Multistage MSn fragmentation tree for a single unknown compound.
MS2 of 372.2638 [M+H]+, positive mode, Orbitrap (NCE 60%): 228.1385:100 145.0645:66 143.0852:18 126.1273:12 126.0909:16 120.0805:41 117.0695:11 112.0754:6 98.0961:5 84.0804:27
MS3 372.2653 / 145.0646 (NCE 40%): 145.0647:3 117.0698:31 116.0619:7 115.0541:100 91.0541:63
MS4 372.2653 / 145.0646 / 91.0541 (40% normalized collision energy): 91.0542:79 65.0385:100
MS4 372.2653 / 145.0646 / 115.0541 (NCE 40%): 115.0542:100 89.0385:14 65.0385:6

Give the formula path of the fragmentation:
C22H34N3O2+, minus C12H25N3O gives C10H9O+, minus C3H2O gives C7H7+
C22H34N3O2+, minus C12H25N3O gives C10H9O+, minus CH2O gives C9H7+
Which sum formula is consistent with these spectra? C22H33N3O2
Suggested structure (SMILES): CC(=O)NC(CC(=O)N1CCCC1CN1CCCCC1)c1ccc(C)cc1
